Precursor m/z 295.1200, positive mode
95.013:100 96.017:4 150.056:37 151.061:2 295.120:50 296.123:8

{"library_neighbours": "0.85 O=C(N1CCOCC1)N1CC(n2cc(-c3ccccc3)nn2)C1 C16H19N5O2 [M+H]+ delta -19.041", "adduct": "[M+H]+", "formula": "C16H14N4O2", "fragments": "150.056 C8H8NO2+; 95.013 C5H3O2+", "groups": "amide; benzene ring; furan", "smiles": "O=C(c1ccoc1)N1CC(n2cc(-c3ccccc3)nn2)C1", "name": "1-[1-(furan-3-carbonyl)azetidin-3-yl]-4-phenyl-1H-1,2,3-triazole", "instrument": "Bruker timsTOF Pro 2", "collision_energy": "20 eV", "ccs": "172.8"}
